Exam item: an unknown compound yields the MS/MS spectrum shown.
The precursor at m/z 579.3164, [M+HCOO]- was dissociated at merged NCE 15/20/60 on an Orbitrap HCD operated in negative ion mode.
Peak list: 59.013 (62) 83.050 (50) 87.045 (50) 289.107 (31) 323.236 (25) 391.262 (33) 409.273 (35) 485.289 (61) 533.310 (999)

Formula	C30H46O8
Smiles	C(O)C1(C)C(O)C(O)C(O)C2(C)C1CCC1(C)C2C=CC23CC12CCC1(C(=O)O)C(O)CC(C)(CO)CC13
